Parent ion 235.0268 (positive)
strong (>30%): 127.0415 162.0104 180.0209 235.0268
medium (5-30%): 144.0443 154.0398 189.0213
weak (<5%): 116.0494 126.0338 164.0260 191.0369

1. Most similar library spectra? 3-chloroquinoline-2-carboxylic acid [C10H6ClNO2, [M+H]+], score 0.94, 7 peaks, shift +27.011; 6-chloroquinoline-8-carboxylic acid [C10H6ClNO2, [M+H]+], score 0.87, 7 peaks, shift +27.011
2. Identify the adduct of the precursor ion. [M+H]+
3. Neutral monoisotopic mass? 234.0196
4. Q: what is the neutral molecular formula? C11H7ClN2O2
5. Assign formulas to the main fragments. 191.0369 C10H8ClN2+, 189.0213 C10H6ClN2+
6. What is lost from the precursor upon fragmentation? CO2 (carbon dioxide) to 191.0369; CH2O2 (formic acid (or H2O + CO)) to 189.0213
7. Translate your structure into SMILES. O=C(O)c1cc(-c2ccccc2Cl)ncn1
8. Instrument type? Orbitrap ID-X
9. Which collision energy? NCE 20/30/60 merged
